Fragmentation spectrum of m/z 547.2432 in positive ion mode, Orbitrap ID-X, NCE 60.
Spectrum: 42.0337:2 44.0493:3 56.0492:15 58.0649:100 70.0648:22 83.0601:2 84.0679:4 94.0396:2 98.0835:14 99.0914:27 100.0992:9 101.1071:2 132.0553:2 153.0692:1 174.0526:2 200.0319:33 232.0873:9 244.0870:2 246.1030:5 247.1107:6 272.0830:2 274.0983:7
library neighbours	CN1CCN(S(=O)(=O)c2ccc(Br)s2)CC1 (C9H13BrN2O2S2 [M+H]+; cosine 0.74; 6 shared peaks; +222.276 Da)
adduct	[M+H]+
formula	C30H29F3N6O
fragments	200.0319 C9H5F3NO+; 99.0914 C5H11N2+; 58.0649 C3H8N+
smiles	CCc1ccc(C(=O)Nc2cc(CN3CCN(C)CC3)cc(C(F)(F)F)c2)cc1C#Cc1cnc2ccnn2c1
